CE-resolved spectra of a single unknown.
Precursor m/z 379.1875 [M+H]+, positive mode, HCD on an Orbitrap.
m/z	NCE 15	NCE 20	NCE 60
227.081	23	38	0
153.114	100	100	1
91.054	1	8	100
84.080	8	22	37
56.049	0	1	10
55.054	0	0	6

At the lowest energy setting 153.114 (C7H13N4+) is the base peak; at the highest, 91.054 (C7H7+) is.
Give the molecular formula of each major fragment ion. 227.081 C13H11N2O2+, 153.114 C7H13N4+, 91.054 C7H7+, 84.080 C5H10N+
Determine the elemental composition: C20H22N6O2
Proposed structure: O=C(Nc1cccn(Cc2ccccc2)c1=O)N1CCC(n2ccnn2)CC1
